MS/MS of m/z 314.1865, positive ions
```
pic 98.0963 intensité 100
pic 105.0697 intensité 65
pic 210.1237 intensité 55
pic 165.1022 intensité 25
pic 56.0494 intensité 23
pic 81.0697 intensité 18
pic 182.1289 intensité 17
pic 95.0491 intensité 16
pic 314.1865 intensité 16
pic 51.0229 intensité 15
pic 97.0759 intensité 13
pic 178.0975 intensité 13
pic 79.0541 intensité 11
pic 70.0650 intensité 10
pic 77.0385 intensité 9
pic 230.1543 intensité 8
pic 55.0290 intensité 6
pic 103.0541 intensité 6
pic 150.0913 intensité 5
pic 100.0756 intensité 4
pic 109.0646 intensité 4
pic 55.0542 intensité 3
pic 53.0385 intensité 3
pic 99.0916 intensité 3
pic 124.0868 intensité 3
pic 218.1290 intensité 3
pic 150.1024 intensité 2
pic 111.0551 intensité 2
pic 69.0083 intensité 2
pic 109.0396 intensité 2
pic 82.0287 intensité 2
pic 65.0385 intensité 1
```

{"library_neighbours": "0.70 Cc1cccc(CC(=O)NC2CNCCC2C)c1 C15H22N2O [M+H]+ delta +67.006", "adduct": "[M+H]+", "formula": "C18H23N3O2", "groups": "amide; benzene ring", "smiles": "Cc1noc(C2(NC(=O)Cc3ccccc3C)CCCCC2)n1", "instrument": "Orbitrap ID-X, MSn scans merged into one pseudo-MS2", "collision_energy": "NCE 20/30/40/60 merged"}
